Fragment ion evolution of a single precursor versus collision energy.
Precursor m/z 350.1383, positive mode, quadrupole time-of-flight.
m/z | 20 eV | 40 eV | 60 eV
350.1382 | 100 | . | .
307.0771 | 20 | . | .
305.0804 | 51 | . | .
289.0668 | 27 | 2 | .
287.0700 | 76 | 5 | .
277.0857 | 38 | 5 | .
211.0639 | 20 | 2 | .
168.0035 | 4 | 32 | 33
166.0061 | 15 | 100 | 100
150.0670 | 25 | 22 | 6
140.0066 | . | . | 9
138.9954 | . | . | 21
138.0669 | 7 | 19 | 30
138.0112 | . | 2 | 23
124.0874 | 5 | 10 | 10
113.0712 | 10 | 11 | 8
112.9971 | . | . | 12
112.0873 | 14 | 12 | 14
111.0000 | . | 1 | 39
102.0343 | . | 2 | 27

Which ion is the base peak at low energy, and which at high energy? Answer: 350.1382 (C16H21ClN5O2+) and 166.0061 (C8H5ClNO+), respectively.
Adduct: [M+H]+
Fragments: 305.0804 C14H14ClN4O2+, 287.0700 C14H12ClN4O+, 277.0857 C13H14ClN4O+, 211.0639 C10H12ClN2O+, 166.0061 C8H5ClNO+, 150.0670 C7H8N3O+, 138.9954 C7H4ClO+, 138.0669 C6H8N3O+
Formula: C16H20ClN5O2
Smiles: CCNC(=O)c1ccc(Cl)cc1NCC(=O)Nc1cc(C)nn1C
Name: 4-chloro-2-({[(1,3-dimethyl-1H-pyrazol-5-yl)carbamoyl]methyl}amino)-N-ethylbenzamide
